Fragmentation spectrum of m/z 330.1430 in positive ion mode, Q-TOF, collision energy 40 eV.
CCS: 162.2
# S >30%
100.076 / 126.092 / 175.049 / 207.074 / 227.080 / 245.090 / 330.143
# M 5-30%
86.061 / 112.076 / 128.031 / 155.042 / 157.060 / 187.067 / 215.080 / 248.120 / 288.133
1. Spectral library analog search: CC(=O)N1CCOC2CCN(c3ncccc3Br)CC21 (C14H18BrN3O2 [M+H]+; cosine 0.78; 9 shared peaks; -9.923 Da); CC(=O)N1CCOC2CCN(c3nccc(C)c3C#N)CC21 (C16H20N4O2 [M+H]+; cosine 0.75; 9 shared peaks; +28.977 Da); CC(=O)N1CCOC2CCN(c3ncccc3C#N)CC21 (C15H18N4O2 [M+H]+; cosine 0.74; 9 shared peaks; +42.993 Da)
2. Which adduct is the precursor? [M+H]+
3. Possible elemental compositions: C15H18F3N3O2 (+1.9 ppm), C18H17F2N3O (+5.3 ppm), C10H19N9O2S (-7.7 ppm), C12H27NO5S2 (+8.1 ppm); 48 CHNOPSFCl formulas within 10 ppm
4. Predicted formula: C15H18F3N3O2
5. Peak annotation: 288.133 C13H17F3N3O+; 245.090 C11H12F3N2O+; 227.080 C11H10F3N2+; 126.092 C7H12NO+; 100.076 C5H10NO+
6. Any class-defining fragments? 100.076 = methylene-morpholinium
7. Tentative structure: C1CN(C(C)=O)C2CN(c3ncccc3C(F)(F)F)CCC2O1
8. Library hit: 1-{6-[3-(trifluoromethyl)pyridin-2-yl]-octahydro-2H-pyrido[4,3-b][1,4]oxazin-4-yl}ethan-1-one
